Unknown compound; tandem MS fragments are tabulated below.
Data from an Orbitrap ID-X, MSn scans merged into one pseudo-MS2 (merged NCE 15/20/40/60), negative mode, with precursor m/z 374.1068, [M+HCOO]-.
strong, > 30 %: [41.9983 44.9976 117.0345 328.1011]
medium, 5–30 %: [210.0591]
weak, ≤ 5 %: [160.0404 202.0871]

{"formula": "C18H19NO3S", "smiles": "O=C(NCCC(CCO)c1cccs1)c1cc2ccccc2o1"}
